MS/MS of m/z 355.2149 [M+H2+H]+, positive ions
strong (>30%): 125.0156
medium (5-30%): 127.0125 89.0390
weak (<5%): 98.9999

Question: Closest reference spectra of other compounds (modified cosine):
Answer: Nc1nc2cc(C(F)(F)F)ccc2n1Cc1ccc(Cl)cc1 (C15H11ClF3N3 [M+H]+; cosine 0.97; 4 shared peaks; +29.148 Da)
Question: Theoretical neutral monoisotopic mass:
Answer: 352.1918
Question: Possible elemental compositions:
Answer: C19H29ClN2O2 (+0.6 ppm), C17H25FN4O3 (+2.6 ppm), C14H30Cl2N6 (+3.0 ppm); 39 CHNOPSFCl formulas within 10 ppm
Question: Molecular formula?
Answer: C19H29ClN2O2
Question: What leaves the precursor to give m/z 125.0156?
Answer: C12H26N2O2
Question: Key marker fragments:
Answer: 125.0156 = chlorobenzyl
Question: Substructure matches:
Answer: urea; benzene ring; aryl chloride
Question: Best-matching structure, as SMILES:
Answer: CCN(Cc1ccccc1Cl)C(=O)NCC1CCOC1C(C)(C)C
Question: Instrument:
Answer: Bruker timsTOF Pro 2
Question: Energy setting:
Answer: 60 eV
Question: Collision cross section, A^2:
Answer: 184.7
